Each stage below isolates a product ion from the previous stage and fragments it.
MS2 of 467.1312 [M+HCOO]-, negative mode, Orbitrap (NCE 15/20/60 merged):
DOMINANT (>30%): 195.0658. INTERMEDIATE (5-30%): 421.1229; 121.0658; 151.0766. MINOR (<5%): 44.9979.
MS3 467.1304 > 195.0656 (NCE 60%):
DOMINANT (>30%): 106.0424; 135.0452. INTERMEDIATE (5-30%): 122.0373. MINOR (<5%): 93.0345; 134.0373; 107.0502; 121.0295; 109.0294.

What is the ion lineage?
C20H23N2O11- -(C10H12N2O7)-> C10H11O4-
- Neutral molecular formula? C19H22N2O9
- Ontology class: Pyrimidine nucleosides
- Which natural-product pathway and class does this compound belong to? Carbohydrates / Nucleosides / Pyrimidine nucleos(t)ides
- What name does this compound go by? kipukasin E
- SMILES: COc1cc(C)c(C(=O)OC2C(O)C(CO)OC2n2ccc(=O)[nH]c2=O)c(OC)c1
- Which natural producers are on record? Aspergillus versicolor
